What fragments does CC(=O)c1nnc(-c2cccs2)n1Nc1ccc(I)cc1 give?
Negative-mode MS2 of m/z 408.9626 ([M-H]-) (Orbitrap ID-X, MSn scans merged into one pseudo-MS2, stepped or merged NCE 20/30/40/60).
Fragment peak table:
[283.9309,31]
[242.9408,43]
[157.0274,9]
[126.9043,100]
